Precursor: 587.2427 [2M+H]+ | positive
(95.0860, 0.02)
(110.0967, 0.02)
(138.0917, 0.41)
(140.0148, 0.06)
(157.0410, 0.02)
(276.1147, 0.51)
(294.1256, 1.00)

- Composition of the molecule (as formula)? C14H16FN3O3
- Peak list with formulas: 276.1147 C14H15FN3O2+; 138.0917 C8H12NO+
- In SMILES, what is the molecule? O=C1CCC(NC(=O)c2cc(F)cnc2O)C2(CCC2)N1
- Instrument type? Bruker timsTOF Pro 2
- Which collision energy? 20/40/60 eV combined
- Collision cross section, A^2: 230.7
